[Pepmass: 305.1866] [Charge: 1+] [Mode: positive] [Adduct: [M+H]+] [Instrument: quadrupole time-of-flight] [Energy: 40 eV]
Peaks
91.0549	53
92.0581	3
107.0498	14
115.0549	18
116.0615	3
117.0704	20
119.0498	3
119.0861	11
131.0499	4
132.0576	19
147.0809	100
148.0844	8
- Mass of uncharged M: 304.1787
- Assigned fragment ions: 147.0809 C10H11O+, 132.0576 C9H8O+, 131.0499 C9H7O+, 119.0861 C9H11+, 117.0704 C9H9+, 115.0549 C9H7+, 107.0498 C7H7O+, 91.0549 C7H7+
- If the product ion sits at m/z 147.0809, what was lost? C7H14N2O2
- Based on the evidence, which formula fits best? C17H24N2O3
- Propose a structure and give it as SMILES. COc1ccccc1C=CCN1CCCC(O)(CC(N)=O)C1
